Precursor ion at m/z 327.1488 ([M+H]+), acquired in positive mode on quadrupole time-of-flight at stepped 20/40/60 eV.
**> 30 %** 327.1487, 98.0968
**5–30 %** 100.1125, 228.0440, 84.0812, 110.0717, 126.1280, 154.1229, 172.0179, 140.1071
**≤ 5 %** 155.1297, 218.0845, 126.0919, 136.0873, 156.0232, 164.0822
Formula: C14H22N4O3S
Groups: amide
Smiles: CC(C(=O)N1CCCCCC1)S(=O)(=O)c1n[nH]c(C2CC2)n1
